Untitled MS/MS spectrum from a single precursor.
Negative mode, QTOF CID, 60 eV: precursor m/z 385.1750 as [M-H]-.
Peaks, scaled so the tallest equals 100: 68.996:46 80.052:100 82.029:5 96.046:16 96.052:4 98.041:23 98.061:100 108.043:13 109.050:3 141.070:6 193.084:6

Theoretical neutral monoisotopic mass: 386.1817. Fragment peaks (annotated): 141.070 C11H9-, 98.061 C5H8NO-, 96.046 C5H6NO-, 82.029 C4H4NO-, 68.996 CF3-. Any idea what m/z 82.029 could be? C4H4NO-. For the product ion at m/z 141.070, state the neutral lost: C8H15F3N2O3. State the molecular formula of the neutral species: C19H25F3N2O3. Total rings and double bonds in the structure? 7. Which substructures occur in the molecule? urea; benzene ring; morpholine; trifluoromethyl. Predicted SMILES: CC1C(C(F)(F)F)OCCN1C(=O)NCC1(c2ccccc2)CCOCC1.
